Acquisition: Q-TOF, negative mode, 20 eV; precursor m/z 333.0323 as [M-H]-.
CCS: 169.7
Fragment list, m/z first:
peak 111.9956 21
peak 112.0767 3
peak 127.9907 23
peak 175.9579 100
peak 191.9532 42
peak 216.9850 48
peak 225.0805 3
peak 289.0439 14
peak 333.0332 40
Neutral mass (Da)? 334.0390. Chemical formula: C12H15ClN2O5S. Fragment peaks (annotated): 289.0439 C11H14ClN2O3S-, 216.9850 C7H6ClN2O2S-, 175.9579 C5H3ClNO2S-, 111.9956 C5H3ClN-. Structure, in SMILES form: CC1(C)CN(S(=O)(=O)c2cncc(Cl)c2)C(C(=O)O)CO1. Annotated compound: 4-[(5-chloropyridin-3-yl)sulfonyl]-6,6-dimethylmorpholine-3-carboxylic acid.
